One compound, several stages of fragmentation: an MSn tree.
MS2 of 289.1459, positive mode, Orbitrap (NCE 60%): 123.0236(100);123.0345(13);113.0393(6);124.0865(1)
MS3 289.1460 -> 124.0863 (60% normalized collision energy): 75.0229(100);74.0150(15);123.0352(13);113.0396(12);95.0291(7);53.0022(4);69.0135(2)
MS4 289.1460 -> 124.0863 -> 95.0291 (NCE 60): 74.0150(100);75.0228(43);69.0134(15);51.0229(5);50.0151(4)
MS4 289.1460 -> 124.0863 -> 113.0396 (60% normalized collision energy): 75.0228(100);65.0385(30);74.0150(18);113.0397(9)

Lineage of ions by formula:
C15H18FN4O+ -(C9H8FNO)-> C6H10N3+
{"adduct": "[M+H]+", "formula": "C15H17FN4O", "smiles": "Cn1ccnc1N1CCN(C(=O)c2ccc(F)cc2)CC1"}
